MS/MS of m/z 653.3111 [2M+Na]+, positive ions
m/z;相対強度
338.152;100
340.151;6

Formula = C14H25N3O3S
Instrument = Bruker timsTOF Pro 2
Collision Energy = 20 eV
Ccs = 267.6
